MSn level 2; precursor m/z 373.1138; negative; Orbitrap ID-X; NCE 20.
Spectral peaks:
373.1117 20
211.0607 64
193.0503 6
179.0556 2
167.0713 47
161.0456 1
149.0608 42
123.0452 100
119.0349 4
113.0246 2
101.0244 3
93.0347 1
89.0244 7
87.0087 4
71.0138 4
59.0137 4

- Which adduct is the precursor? [M-H]-
- Formula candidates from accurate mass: C16H22O10 (-0.6 ppm), C16H13F3N8 (-1.2 ppm), C11H23ClN4O8 (+1.7 ppm), C11H19FN10S2 (-2.4 ppm); 58 CHNOPSFCl formulas within 5 ppm
- Top-ranked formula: C16H22O10
- Identify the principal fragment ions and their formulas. 211.0607 C10H11O5-; 167.0713 C9H11O3-; 123.0452 C7H7O2-
- Predicted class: Prenol lipids / Terpene glycosides
- NPClassifier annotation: Terpenoids / Monoterpenoids
- Proposed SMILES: O=C(O)C1=COC(OC2OC(CO)C(O)C(O)C2O)C2C(CO)=CCC12
- Name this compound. Geniposidic acid
- Has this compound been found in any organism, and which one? Eucommia ulmoides, Gardenia jasminoides and others
